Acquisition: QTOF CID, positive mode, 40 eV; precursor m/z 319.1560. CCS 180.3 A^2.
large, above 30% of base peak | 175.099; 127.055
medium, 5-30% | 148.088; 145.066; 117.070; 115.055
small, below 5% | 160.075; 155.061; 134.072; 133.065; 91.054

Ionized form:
[M+H]+
Q: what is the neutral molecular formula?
C19H18N4O
For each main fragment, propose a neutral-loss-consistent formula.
175.099 C9H11N4+; 145.066 C10H9O+; 127.055 C10H7+; 117.070 C9H9+; 115.055 C9H7+
Can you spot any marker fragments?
91.054 = benzyl/tropylium
Which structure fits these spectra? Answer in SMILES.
Cn1cnnc1-c1ccccc1NC(=O)C1CC1c1ccccc1
